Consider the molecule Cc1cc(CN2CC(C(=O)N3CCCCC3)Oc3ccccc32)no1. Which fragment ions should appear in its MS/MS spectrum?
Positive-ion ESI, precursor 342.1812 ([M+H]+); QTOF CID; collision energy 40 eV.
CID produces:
Big peaks [over 30%]: 148.076 [C9H10NO+] 140.108 [C8H14NO+] 138.092 [C8H12NO+] 120.045 [C7H6NO+] 84.081 [C5H10N+]. Mid-size peaks [5 to 30%]: 259.144 [C15H19N2O2+] 174.056 [C10H8NO2+] 162.055 [C9H8NO2+] 161.059 [C10H9O2+] 160.064 [C9H8N2O+] 146.061 [C9H8NO+] 133.053 [C8H7NO+] 112.076 [C6H10NO+] 110.060 [C6H8NO+] 98.097 [C6H12N+] 86.096 [C5H12N+].
Ion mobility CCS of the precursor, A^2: 178.0
